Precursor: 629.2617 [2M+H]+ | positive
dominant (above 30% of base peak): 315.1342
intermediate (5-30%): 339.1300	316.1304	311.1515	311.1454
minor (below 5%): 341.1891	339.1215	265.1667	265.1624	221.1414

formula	C17H18N2O4
fragments	315.1342 C17H19N2O4+
instrument	Bruker timsTOF Pro 2
collision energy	20 eV
ccs	254.8
